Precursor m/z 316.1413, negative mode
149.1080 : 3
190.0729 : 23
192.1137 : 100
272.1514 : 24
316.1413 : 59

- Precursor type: [M-H]-
- Neutral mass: 317.1488
- Deduce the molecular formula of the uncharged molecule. C15H19N5O3
- Annotate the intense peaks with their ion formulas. 272.1514 C14H18N5O-, 192.1137 C10H14N3O-, 190.0729 C8H8N5O-
- Structure, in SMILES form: C1CCCCC1n1cc(C(=O)Nc2ccn(CC(=O)O)n2)cn1
- MS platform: Orbitrap ID-X
- Collision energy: NCE 20
